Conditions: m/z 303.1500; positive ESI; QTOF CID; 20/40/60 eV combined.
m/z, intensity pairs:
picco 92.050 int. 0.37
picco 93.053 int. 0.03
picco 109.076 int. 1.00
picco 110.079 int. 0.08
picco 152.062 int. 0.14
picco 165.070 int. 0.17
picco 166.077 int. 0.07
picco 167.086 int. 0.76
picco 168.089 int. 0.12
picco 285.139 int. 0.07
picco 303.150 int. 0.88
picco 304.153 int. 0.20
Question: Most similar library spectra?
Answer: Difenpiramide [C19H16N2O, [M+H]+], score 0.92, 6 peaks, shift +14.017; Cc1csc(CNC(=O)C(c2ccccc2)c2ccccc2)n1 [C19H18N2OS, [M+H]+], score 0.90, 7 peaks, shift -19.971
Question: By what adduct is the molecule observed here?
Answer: [M+H]+
Question: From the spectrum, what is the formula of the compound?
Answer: C20H18N2O
Question: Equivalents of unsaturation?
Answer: 13
Question: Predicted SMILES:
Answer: Cc1ccnc(NC(=O)Cc2ccc(-c3ccccc3)cc2)c1
